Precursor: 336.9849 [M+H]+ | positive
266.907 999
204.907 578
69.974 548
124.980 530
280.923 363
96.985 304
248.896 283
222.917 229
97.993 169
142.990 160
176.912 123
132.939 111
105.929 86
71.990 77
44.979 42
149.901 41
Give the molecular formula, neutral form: C10H13BrN2O4S. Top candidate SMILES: COC(=O)c1nc(NC(=O)OC(C)(C)C)sc1Br. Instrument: Orbitrap ID-X, MSn scans merged into one pseudo-MS2. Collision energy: NCE 20/30/40/60 merged.
